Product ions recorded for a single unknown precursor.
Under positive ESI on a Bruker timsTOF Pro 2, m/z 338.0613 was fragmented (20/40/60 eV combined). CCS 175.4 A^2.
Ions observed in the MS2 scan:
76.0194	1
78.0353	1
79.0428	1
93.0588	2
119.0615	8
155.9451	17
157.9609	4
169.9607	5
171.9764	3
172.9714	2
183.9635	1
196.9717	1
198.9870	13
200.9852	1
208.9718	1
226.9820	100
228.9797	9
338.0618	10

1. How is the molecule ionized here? [M+H]+
2. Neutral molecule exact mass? 337.0538
3. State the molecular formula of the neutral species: C13H16BrN5O
4. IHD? 8
5. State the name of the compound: 5-bromo-2-(dimethylamino)-N-(1-ethyl-1H-pyrazol-4-yl)pyridine-3-carboxamide
6. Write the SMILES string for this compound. CCn1cc(NC(=O)c2cc(Br)cnc2N(C)C)cn1
